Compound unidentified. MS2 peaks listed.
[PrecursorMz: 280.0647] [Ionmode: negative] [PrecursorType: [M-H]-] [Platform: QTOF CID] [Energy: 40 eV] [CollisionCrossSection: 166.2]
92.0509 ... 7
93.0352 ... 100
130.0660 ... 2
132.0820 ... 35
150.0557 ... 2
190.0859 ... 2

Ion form [M-H]-; neutral M computed as 280.0647 + 1.0073 = 281.0720.
With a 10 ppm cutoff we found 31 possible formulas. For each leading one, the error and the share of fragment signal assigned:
C13H15NO4S -0.7 ppm, 100%
C7H16N5O3PS +3.0 ppm, 100%
C12H13FN3O2P -3.4 ppm, 100%
C11H14F3NO2S +8.0 ppm, 100%
C9H11N7O2S +8.8 ppm, 100%
Coverage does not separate C13H15NO4S from C9H11N7O2S; the formula is C13H15NO4S (-0.7 ppm, RDBE 7).
Subformula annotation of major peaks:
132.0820 C9H10N-, loss of C4H4O4S
93.0352 C6H5O-, loss of C7H9NO3S
Fragments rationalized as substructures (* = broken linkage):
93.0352 *Oc1ccccc1
The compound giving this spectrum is 3-(2-phenoxyacetamido)thiolane-3-carboxylic acid, C13H15NO4S, SMILES O=C(COc1ccccc1)NC1(C(=O)O)CCSC1.
